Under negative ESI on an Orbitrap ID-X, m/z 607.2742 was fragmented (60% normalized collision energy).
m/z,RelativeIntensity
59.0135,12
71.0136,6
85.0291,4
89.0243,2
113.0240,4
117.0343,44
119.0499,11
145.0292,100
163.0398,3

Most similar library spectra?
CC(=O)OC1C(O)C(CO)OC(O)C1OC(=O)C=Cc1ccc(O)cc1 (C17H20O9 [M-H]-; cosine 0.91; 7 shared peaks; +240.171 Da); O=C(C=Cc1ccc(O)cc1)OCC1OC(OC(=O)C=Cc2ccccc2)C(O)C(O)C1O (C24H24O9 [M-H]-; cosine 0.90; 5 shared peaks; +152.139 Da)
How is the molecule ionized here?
[M-H]-
Formula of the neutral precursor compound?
C31H44O12
Main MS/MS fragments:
163.0398 C9H7O3-, 145.0292 C9H5O2-, 119.0499 C8H7O-, 117.0343 C8H5O-, 113.0240 C5H5O3-, 85.0291 C4H5O2-, 71.0136 C3H3O2-, 59.0135 C2H3O2-
What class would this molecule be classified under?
Terpene glycosides
Write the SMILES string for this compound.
CC(C)=CCCC(C)=CCOC1OC(CO)C(OC(=O)C=Cc2ccc(O)cc2)C(OC2OC(C)C(O)C(O)C2O)C1O
Exam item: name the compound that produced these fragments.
ligurobustoside C
Most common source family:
Oleaceae
